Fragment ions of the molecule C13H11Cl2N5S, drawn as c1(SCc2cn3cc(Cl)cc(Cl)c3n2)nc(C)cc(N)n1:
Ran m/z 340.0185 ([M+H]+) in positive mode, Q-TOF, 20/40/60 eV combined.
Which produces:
-----
109.9795 | 2,
136.9907 | 7,
145.9563 | 7,
164.0139 | 2,
172.9673 | 54,
198.9829 | 100,
272.0708 | 3,
306.0317 | 7,
307.0390 | 9,
340.0194 | 68
-----
Ion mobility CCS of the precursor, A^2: 171.7
